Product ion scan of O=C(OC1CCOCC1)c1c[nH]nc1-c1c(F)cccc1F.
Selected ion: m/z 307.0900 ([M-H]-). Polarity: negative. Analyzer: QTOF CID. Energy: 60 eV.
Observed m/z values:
<peaks>
[65.9990]=140
[93.0150]=142
[113.0209]=142
[131.0304]=121
[136.0209]=148
[151.0369]=240
[179.0433]=999
[203.0271]=183
</peaks>
CCS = 167.4
